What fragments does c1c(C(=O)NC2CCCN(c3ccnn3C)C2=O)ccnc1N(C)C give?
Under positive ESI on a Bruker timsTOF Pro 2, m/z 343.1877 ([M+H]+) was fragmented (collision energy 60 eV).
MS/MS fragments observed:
strong (>30%): 94.066 122.084 [C7H10N2+] 150.103 [C8H12N3+]
medium (5-30%): 80.050 [C5H6N+] 107.061 [C6H7N2+] 108.056 [C5H6N3+] 121.077 [C7H9N2+] 166.098 [C8H12N3O+]
Collision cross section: 193.1
